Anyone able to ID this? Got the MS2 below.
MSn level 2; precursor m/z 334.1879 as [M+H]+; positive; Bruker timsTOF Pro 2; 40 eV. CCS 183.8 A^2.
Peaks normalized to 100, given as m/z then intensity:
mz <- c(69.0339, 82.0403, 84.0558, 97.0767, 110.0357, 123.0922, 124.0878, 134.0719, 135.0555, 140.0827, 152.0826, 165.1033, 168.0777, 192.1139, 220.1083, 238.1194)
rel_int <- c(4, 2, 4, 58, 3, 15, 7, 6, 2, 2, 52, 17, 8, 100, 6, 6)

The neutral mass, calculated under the [M+H]+ assumption, is 334.1879 - 1.0073 = 333.1806 Da.
Searched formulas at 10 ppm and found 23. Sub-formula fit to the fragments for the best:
C16H23N5O3 +1.6 ppm, 100%
C13H24FN5O4 -1.8 ppm, 98%
C10H24N9O2P +4.7 ppm, 100%
Coverage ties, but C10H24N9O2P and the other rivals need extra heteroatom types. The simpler C16H23N5O3 is right (+1.6 ppm; RDBE 8).
Fragment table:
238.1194 C11H16N3O3+, loss of C5H8N2
192.1139 C10H14N3O+, loss of C6H10N2O2
168.0777 C7H10N3O2+, loss of C9H14N2O
165.1033 C9H13N2O+, loss of C7H11N3O2
152.0826 C7H10N3O+, loss of C9H14N2O2
134.0719 C7H8N3+, loss of C9H16N2O3
124.0878 C6H10N3+, loss of C10H14N2O3
123.0922 C7H11N2+, loss of C9H13N3O3
97.0767 C5H9N2+, loss of C11H15N3O3
The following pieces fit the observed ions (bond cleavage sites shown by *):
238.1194 *C(C)CC(=O)Nc1cnn(C(C)(C)C(=O)O)c1
192.1139 *C(C)CC(=O)Nc1cnn(C(*)(C)C)c1
168.0777 *Nc1cnn(C(C)(C)C(=O)O)c1
165.1033 *C(=O)CC(C)n1nc(C)cc1C
Our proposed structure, c1c(C)nn(C(C)CC(=O)Nc2cnn(C(C)(C)C(=O)O)c2)c1C, matches the formula C16H23N5O3.
